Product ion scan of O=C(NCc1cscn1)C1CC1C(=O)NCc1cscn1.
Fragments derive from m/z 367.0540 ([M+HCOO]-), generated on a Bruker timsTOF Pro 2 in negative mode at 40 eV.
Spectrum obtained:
moz 82.028, intensity 2
moz 83.991, intensity 4
moz 112.041, intensity 5
moz 113.017, intensity 13
moz 125.018, intensity 19
moz 127.051, intensity 24
moz 147.057, intensity 4
moz 153.012, intensity 33
moz 206.040, intensity 3
moz 207.022, intensity 7
moz 224.050, intensity 100
moz 321.051, intensity 6
CCS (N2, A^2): 186.3
